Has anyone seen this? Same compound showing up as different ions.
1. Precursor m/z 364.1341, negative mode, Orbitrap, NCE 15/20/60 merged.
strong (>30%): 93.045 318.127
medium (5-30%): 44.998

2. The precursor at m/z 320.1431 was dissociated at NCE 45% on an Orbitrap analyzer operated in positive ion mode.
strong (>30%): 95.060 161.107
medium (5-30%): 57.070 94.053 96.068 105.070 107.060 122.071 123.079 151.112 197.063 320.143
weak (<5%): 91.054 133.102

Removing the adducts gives 319.1359 from 364.1341 as [M+HCOO]-; 319.1358 from 320.1431 as [M+H]+.
Question: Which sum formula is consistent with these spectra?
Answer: C16H21N3O2S
Question: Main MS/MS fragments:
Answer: from the [M+HCOO]- precursor, 318.127 C16H20N3O2S-
Question: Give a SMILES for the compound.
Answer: CC(C)(C)c1ccc(S(=O)(=O)N2CCc3nc[nH]c3C2)cc1
